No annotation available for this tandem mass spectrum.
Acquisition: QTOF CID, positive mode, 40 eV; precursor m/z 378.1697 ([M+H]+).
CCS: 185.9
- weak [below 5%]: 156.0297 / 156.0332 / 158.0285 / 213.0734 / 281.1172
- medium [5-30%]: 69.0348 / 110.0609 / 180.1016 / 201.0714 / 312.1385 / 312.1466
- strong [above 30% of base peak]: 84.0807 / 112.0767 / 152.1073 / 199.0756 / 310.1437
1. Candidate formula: C18H24ClN5O2
2. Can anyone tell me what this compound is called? 5-chloro-4-[4-(1-cyclopropanecarbonylpiperidine-3-carbonyl)piperazin-1-yl]pyrimidine
3. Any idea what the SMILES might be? O=C(C1CCCN(C(=O)C2CC2)C1)N1CCN(c2ncncc2Cl)CC1
